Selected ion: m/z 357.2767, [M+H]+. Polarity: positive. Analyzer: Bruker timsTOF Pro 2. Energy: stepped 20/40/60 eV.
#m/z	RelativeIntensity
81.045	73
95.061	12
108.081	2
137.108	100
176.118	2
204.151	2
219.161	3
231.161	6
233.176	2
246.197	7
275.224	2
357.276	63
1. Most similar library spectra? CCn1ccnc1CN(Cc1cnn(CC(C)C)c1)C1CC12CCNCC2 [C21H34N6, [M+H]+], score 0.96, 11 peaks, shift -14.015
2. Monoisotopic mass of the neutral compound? 356.2688
3. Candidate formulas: C17H33FN6O (-1.6 ppm), C20H32N6 (+1.6 ppm), C12H33FN8O3 (+9.7 ppm); 12 CHNOPSFCl formulas within 10 ppm
4. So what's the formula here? C20H32N6
5. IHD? 8
6. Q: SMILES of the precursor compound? CC(C)Cn1cc(CN(Cc2nccn2C)C2CC23CCNCC3)cn1
